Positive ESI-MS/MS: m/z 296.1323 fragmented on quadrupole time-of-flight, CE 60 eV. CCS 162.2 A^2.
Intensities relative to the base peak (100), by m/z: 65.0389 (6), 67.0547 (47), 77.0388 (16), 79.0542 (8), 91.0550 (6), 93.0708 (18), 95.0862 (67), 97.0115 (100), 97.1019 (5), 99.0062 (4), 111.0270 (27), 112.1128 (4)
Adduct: [M+H]+
Neutral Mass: 295.1242
Precursor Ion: C15H22NO3S+
Fragments: 97.0115 C5H5S+, 95.0862 C7H11+, 67.0547 C5H7+
Formula: C15H21NO3S
Rdbe: 6
Name: 2-[3-(thiophen-3-yl)propanamido]cycloheptane-1-carboxylic acid
Smiles: O=C(CCc1ccsc1)NC1CCCCCC1C(=O)O
